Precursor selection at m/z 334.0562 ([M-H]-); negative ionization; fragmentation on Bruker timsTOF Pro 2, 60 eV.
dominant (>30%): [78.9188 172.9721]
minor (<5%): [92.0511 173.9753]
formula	C15H18BrN3O
name	3-(4-bromo-3,5-dimethyl-1H-pyrazol-1-yl)-N-phenylbutanamide
smiles	Cc1nn(C(C)CC(=O)Nc2ccccc2)c(C)c1Br
